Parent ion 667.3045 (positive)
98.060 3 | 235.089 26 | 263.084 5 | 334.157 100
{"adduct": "[2M+H]+", "formula": "C17H20FN3O3", "smiles": "O=C(N1CCCC1)C1(O)CCCN(c2nc3cc(F)ccc3o2)C1", "name": "1-(5-fluoro-1,3-benzoxazol-2-yl)-3-(pyrrolidine-1-carbonyl)piperidin-3-ol", "instrument": "Bruker timsTOF Pro 2", "collision_energy": "20/40/60 eV combined", "ccs": "237.1"}
